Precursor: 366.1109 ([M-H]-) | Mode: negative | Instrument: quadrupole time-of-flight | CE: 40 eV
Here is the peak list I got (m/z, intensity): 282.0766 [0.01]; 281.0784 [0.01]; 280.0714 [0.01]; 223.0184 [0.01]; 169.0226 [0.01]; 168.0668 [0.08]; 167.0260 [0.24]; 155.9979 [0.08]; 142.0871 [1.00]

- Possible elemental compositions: C18H22ClNO5 (-1.3 ppm), C9H24ClFN5O5P (-1.6 ppm), C22H22ClNS (+5.5 ppm), C14H23ClF5NS (+6.0 ppm), C13H26N3O3PS2 (+7.8 ppm); 101 CHNOPSFCl formulas within 10 ppm
- State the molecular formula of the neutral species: C18H22ClNO5
- Interpreted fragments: 168.0668 C8H10NO3-, 167.0260 C9H8ClO-, 155.9979 C7H5ClO2-, 142.0871 C7H12NO2-
- Structural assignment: c1(CC(=O)NC2CCC(C(=O)O)CC2)cc(Cl)c2c(c1)OCCCO2
